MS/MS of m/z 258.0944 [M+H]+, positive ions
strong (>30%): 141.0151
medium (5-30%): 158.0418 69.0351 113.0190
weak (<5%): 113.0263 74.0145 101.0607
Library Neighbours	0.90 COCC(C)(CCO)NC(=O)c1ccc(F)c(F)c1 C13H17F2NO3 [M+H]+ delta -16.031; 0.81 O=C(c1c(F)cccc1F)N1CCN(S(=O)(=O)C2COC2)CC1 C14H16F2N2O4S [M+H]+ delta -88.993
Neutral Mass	257.0863
Candidate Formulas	C15H15NOS (-1.2 ppm), C9H14F3NO4 (-1.4 ppm), C12H13F2NO3 (+3.0 ppm), C9H18Cl2FN3 (+3.7 ppm), C9H20ClNO3S (+7.3 ppm); 17 CHNOPSFCl formulas within 10 ppm
Formula	C12H13F2NO3
Rdbe	6
Smiles	C(C(=O)OC)C(C)NC(=O)c1c(F)cccc1F
Instrument	Bruker timsTOF Pro 2
Collision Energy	40 eV
Ccs	149.4
